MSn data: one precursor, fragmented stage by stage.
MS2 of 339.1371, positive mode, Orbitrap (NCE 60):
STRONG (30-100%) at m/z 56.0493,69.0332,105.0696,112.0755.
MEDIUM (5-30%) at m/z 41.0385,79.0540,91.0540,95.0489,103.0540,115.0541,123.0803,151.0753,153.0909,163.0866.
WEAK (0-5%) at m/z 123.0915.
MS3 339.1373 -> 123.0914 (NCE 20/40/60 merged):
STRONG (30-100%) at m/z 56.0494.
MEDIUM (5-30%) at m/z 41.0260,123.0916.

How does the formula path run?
C16H23N2O4S+ -(C9H12O4S)-> C7H11N2+
Give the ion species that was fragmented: [M+H]+. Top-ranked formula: C16H22N2O4S. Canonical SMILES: C1(C(=O)N2CCN(S(=O)(=O)c3cc(C)c(OC)c(C)c3)C2)CC1. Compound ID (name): 1-cyclopropanecarbonyl-3-(4-methoxy-3,5-dimethylbenzenesulfonyl)imidazolidine.
